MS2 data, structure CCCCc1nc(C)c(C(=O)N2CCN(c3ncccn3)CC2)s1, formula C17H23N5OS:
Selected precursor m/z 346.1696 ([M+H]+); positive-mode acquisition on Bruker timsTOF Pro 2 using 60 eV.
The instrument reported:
strong (>30%): 70.9955 84.0813 101.0425 113.0300 [C5H7NS+] 122.0720 [C6H8N3+] 148.0877 [C8H10N3+] 149.0830 [C7H9N4+] 154.0690 [C8H12NS+] 182.0608
medium (5-30%): 79.0298 [C4H3N2+] 95.0607 [C5H7N2+] 133.0640
